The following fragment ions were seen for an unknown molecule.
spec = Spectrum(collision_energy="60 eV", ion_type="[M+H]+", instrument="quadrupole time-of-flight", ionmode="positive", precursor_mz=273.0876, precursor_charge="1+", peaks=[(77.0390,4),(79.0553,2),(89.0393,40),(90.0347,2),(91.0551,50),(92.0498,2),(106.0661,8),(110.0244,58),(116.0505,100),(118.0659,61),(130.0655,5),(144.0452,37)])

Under [M+H]+, neutral M equals 273.0876 - 1.0073 = 272.0803 Da.
Candidates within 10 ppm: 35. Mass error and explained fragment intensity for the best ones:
C11H13FN2O5 -1.9 ppm, 90%
C14H12N2O4 +2.3 ppm, 100%
C8H13N6O3P +6.1 ppm, 100%
C12H9FN6O -6.8 ppm, 100%
Coverage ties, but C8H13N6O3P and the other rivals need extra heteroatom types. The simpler C14H12N2O4 is right (+2.3 ppm; RDBE 10).
So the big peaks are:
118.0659 C8H8N+, loss of C6H5NO4
116.0505 C8H6N+, loss of C6H7NO4
110.0244 C5H4NO2+, loss of C9H9NO2
91.0551 C7H7+, loss of C7H6N2O4; benzyl/tropylium
89.0393 C7H5+, loss of C7H8N2O4
Substructures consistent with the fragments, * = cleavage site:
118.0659 *C1CN(*)c2ccccc21
116.0505 *C1CN(*)c2ccccc21
110.0244 *C(=O)c1cc(C)on1
Assigned: 1-(5-methyl-1,2-oxazole-3-carbonyl)-2,3-dihydro-1H-indole-3-carboxylic acid / C14H12N2O4 / Cc1cc(C(=O)N2CC(C(=O)O)c3ccccc32)no1
